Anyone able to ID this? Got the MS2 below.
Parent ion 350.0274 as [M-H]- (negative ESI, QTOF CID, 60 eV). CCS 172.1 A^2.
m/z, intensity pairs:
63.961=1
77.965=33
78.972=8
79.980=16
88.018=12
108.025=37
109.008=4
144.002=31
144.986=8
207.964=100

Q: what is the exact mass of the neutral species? 351.0343. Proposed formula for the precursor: C13H14ClFNO5S-. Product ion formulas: 207.964 C6H4ClFNO2S-, 79.980 H2NO2S-, 78.972 HNO2S-, 77.965 NO2S-. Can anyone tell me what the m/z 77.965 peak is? NO2S-. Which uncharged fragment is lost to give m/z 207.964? C7H10O3. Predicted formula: C13H15ClFNO5S. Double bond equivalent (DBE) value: 6. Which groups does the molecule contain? carboxylic acid; sulfonamide; benzene ring; aryl fluoride; aryl chloride. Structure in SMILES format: O=C(O)C1(CNS(=O)(=O)c2ccc(F)c(Cl)c2)CCOCC1.
